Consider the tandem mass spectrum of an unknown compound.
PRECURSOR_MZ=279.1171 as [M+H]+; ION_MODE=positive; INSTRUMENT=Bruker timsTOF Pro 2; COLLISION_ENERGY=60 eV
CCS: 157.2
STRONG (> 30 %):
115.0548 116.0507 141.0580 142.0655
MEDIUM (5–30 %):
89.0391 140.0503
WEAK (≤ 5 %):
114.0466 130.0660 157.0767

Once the [M+H]+ adduct is accounted for, M = 279.1171 - 1.0073 = 278.1098 Da.
28 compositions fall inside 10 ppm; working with C14H18N2O2S (+3.3 ppm; RDBE 7).
Major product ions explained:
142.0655 C10H8N+, loss of C4H11NO2S
141.0580 C10H7N+, loss of C4H12NO2S
140.0503 C10H6N+, loss of C4H13NO2S
For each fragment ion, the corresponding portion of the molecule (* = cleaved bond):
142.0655 *Cc1cccc2cccnc12
141.0580 *Cc1cccc2cccnc12
140.0503 *Cc1cccc2cccnc12
Compound: C(CC)S(=O)(=O)N(C)Cc1cccc2cccnc12; Formula: C14H18N2O2S
